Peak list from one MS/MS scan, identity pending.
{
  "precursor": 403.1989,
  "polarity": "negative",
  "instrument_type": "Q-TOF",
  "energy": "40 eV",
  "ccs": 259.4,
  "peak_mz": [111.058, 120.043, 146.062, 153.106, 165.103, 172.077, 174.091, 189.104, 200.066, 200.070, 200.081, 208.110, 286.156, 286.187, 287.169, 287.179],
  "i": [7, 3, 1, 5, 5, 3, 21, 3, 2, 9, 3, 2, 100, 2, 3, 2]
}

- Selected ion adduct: [M+HCOO]-
- Molecular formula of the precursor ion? C20H27N4O5-
- Formula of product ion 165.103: C9H13N2O-
- What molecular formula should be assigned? C19H26N4O3
- Which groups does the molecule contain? amide, urea, benzene ring, pyrrolidine
- Can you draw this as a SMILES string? CCNC(=O)N1CCC(NC(=O)C2CCCN2C(=O)c2ccccc2)C1
